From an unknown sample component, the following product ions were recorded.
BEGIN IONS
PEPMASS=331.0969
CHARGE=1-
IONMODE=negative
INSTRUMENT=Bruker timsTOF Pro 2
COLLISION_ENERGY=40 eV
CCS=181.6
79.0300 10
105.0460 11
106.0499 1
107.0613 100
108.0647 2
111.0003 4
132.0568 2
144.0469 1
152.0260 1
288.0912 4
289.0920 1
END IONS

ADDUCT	[M-H]-
PRECURSOR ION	C16H16ClN4O2-
FRAGMENTS	288.0912 C15H15ClN3O-; 111.0003 C6H4Cl-; 107.0613 C6H7N2-; 105.0460 C6H5N2-; 79.0300 C4H3N2-
NEUTRAL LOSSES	CHNO (isocyanic acid) to 288.0912
FORMULA	C16H17ClN4O2
SMILES	CC(NC(=O)c1cnn2c1CCC2)(C(N)=O)c1cccc(Cl)c1
